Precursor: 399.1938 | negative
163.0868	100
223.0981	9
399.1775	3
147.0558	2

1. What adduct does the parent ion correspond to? [M-H]-
2. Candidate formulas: C23H24N6O (-0.2 ppm), C16H34Cl2N4O3 (+0.7 ppm), C23H32N2S2 (+1.0 ppm), C15H34ClN4O4P (+1.1 ppm), C20H33FN2OS2 (-1.9 ppm); 44 CHNOPSFCl formulas within 5 ppm
3. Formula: C23H24N6O
4. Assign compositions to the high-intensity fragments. 223.0981 C13H11N4-
5. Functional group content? amide; benzene ring; pyridine; imidazole
6. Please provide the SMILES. Cc1ccc(-c2nc3cnccn3c2NCCC(=O)NC(C)c2ccccn2)cc1
7. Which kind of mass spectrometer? Orbitrap ID-X
8. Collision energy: NCE 30
